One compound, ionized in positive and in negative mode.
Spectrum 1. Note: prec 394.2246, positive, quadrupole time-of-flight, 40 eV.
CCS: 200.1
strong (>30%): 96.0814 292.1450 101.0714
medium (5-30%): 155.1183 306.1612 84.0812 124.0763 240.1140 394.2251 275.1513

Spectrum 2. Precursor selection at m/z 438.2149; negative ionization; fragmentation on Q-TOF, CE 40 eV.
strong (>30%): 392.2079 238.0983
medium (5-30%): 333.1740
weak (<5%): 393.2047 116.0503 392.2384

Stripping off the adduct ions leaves 393.2173 from 394.2246 as [M+H]+; 393.2167 from 438.2149 as [M+HCOO]-.
Formula	C22H27N5O2
Fragments	from the [M+H]+ precursor, 306.1612 C19H20N3O+, 292.1450 C18H18N3O+, 155.1183 C8H15N2O+, 101.0714 C4H9N2O+, 96.0814 C6H10N+
Smiles	CNC(=O)CN1CCC(Nc2ccc(C(=O)N3CCc4ccccc43)cn2)CC1
